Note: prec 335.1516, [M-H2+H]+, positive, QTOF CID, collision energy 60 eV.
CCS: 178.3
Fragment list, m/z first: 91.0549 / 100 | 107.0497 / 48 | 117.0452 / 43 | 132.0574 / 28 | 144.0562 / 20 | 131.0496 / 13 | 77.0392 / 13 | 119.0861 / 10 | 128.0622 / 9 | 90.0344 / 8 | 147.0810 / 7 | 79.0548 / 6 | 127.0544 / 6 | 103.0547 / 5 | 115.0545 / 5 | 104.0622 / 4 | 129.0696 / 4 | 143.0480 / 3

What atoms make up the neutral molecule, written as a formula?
C19H20N4O2
Any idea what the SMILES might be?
Cc1nn(C)c2ncc(NC(=O)C3CCCc4c(O)cccc43)cc12
